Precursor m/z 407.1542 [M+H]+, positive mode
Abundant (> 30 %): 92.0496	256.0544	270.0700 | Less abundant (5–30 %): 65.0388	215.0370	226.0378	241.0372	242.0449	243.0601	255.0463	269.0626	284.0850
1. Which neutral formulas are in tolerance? C11H27N4O10P (+1.1 ppm), C22H22N4O2S (+1.4 ppm), C15H27N4O5PS (+7.3 ppm); 163 CHNOPSFCl formulas within 10 ppm
2. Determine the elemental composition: C22H22N4O2S
3. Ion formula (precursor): C22H23N4O2S+
4. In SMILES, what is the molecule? COc1ccc(-c2csc3ncnc(N(CCCO)Cc4cccnc4)c23)cc1
5. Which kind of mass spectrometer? Bruker timsTOF Pro 2
6. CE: 60 eV
7. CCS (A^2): 195.1
